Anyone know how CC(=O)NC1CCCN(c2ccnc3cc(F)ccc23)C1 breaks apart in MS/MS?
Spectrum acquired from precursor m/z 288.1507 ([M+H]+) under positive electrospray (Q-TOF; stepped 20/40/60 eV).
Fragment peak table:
288.1508(100) C16H19FN3O+
84.0812(39) C5H10N+
126.0922(25) C7H12NO+
163.0673(9) C9H8FN2+
175.0671(9) C10H8FN2+
229.1143(7) C14H14FN2+
201.0826(4) C12H10FN2+
147.0480(3) C9H6FN+
174.0612(3) C10H7FN2+
187.0666(3) C11H8FN2+
CCS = 163.6
